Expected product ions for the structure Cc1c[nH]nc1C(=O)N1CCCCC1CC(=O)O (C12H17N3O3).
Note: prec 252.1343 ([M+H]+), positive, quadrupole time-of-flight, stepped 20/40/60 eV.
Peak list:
moz=81.046 | ab=2 | assignment=C4H5N2+ / moz=84.082 | ab=31 | assignment=C5H10N+ / moz=109.041 | ab=96 | assignment=C5H5N2O+ / moz=126.092 | ab=3 | assignment=C7H12NO+ / moz=144.103 | ab=18 | assignment=C7H14NO2+ / moz=192.114 | ab=100 | assignment=C10H14N3O+ / moz=234.124 | ab=12 | assignment=C12H16N3O2+ / moz=252.135 | ab=13 | assignment=C12H18N3O3+
